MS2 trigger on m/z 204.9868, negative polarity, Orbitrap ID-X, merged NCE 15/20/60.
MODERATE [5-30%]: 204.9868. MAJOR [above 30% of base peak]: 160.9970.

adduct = [M-H]-
formula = C8H5ClF2O2
smiles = O=C(O)C(F)(F)c1cccc(Cl)c1
